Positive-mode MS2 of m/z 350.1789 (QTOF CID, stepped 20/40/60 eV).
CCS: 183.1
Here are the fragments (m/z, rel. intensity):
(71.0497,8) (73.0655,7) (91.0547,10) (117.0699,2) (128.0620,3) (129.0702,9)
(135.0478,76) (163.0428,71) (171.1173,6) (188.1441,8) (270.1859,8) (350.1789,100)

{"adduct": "[M+H]+", "formula": "C19H27NO3S", "smiles": "CC(C)(CS(C)(=O)=O)C(=O)N1CC(c2ccccc2)C2(CCC2)C1", "name": "3-methanesulfonyl-2,2-dimethyl-1-{8-phenyl-6-azaspiro[3.4]octan-6-yl}propan-1-one"}
